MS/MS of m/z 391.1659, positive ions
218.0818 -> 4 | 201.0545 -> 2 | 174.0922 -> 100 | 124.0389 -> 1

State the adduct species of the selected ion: [M+H]+
Monoisotopic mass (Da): 390.1580
Give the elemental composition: C23H22N2O4
Structure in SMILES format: CC(NC(=O)c1occc1COc1ccccc1)c1ccc2c(c1)CC(=O)N2C
Instrument: Bruker timsTOF Pro 2
Collision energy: 20 eV
CCS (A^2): 261.3
